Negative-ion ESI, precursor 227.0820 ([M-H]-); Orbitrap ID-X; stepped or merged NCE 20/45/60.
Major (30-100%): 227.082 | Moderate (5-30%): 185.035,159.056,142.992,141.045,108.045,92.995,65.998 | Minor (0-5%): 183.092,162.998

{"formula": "C13H12N2O2", "smiles": "O=C(O)c1cnn(-c2ccccc2)c1C1CC1"}
